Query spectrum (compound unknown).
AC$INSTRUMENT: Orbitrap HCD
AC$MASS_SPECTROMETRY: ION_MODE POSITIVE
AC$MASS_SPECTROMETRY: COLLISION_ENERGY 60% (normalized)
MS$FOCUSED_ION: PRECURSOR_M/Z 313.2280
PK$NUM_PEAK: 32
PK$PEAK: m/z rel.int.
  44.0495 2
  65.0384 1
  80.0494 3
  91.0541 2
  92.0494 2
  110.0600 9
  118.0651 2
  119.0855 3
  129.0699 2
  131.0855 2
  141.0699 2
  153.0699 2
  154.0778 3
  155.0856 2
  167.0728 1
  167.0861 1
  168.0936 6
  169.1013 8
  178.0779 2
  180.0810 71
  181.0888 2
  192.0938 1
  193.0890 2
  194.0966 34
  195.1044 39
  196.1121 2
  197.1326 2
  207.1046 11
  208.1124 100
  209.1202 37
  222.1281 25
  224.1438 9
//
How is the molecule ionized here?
[M+H]+
Mass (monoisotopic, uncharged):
312.2202
Precursor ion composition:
C20H29N2O+
Interpreted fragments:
208.1124 C15H14N+; 195.1044 C14H13N+; 180.0810 C13H10N+
Which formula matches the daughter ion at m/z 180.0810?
C13H10N+
Anyone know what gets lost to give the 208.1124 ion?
C5H15NO
Q: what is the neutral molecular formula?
C20H28N2O
Ring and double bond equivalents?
8
What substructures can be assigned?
tertiary amine; benzene ring; pyridine
Assigned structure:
CCc1cccc(CC)c1C(OCCN(C)C)c1ccncc1
